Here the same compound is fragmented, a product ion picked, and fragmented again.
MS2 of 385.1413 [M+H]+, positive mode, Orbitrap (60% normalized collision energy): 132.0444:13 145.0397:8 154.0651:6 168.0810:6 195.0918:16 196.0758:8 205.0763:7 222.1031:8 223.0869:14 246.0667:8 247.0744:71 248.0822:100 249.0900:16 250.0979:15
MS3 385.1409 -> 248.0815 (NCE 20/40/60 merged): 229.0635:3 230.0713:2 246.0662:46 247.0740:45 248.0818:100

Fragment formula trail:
C21H17N6O2+ -(C6H7N3O)-> C15H10N3O+
Q: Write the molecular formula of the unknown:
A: C21H16N6O2
Q: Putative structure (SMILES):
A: O=C(Nc1cccc(Cn2nc3ccccn3c2=O)c1)c1ccc2cncn2c1
